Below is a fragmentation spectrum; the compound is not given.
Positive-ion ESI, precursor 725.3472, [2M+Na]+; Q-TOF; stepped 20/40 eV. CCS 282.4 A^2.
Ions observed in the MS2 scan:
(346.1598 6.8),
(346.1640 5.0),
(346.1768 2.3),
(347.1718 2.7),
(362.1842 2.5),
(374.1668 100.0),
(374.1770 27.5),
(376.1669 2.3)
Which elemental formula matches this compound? C18H21N7O
Compound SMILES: CCN(CC)c1ccc(C(=O)Nc2ccc(C)c(-n3cnnn3)c2)cn1
